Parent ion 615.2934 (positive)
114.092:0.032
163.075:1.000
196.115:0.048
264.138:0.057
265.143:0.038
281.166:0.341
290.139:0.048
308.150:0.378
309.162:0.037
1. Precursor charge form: [2M+H]+
2. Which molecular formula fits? C16H21NO5
3. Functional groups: carboxylic acid; amide; methoxy; benzene ring; morpholine
4. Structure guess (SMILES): COc1c(C)cc(C(=O)N2CCOCC2CC(=O)O)cc1C
5. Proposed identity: 2-[4-(4-methoxy-3,5-dimethylbenzoyl)morpholin-3-yl]acetic acid
6. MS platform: Bruker timsTOF Pro 2
7. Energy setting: 40 eV
8. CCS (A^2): 235.7
